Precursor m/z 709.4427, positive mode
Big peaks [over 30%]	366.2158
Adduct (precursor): [2M+Na]+. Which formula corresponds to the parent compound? C20H29N3O2. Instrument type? Bruker timsTOF Pro 2. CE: 40 eV. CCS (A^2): 276.3.
